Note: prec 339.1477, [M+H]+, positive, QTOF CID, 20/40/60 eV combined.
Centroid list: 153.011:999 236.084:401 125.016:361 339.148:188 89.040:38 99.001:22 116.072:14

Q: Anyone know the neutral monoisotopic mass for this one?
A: 338.1397
Q: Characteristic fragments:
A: 125.016 = chlorobenzyl
Q: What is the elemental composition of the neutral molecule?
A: C17H23ClN2O3
Q: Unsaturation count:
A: 7
Q: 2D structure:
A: CCN(CC(=O)O)C1CCN(C(=O)c2ccc(Cl)c(C)c2)CC1
